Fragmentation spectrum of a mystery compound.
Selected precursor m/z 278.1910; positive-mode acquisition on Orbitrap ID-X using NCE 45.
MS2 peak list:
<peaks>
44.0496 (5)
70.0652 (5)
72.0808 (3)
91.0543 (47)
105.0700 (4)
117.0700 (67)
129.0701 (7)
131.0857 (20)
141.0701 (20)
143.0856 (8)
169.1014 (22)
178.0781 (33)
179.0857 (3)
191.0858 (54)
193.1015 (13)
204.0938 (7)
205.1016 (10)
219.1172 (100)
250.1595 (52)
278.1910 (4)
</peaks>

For [M+H]+ the neutral molecule weighs 278.1910 - 1.0073 = 277.1837.
Neutral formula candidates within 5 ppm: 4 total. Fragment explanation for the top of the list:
C17H24FNO -1.7 ppm, 35%
C20H23N +2.4 ppm, 100%
C10H21F2N7 +3.9 ppm, 61%
Final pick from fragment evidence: C20H23N, at +2.4 ppm, RDBE 10.
How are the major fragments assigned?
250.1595 C18H20N+, loss of ethylene (C2H4)
219.1172 C17H15+, loss of C3H9N
191.0858 C15H11+, loss of C5H13N
178.0781 C14H10+, loss of C6H14N
169.1014 C13H13+, loss of C7H11N
117.0700 C9H9+, loss of C11H15N
91.0543 C7H7+, loss of C13H17N; benzyl/tropylium
Bond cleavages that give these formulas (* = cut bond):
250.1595 *C1c2ccccc2C(*)(CCCNC)c2ccccc21
219.1172 *CC12CCC(c3ccccc31)c1ccccc12
Verdict: maprotiline, formula C20H23N, SMILES CNCCCC12CCC(c3ccccc31)c1ccccc12.
Assigned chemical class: Benzenoids / Anthracenes
